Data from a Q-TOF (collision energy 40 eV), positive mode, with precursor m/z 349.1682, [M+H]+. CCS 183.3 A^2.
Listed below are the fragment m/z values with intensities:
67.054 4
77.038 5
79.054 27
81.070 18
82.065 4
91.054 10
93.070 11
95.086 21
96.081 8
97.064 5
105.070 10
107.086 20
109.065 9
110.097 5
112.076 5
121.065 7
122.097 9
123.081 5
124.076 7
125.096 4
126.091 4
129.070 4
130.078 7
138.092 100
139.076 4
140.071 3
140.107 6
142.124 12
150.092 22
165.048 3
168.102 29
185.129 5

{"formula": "C19H25ClN2O2", "smiles": "O=C(NCC1(c2cccc(Cl)c2)CC1)N1CCC2(CCOCC2)C1"}
